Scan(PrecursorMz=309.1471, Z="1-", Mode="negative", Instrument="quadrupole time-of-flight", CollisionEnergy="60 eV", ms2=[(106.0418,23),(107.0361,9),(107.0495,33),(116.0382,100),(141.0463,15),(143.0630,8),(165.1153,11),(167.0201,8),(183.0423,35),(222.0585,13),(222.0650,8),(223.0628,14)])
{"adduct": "[M-H]-", "formula": "C16H18N6O", "groups": "amide, tertiary amine, benzene ring, piperazine, imidazole, pyrazole", "smiles": "CN1CCN(C(=O)c2ccc3[nH]ncc3c2)CC1c1ncc[nH]1"}
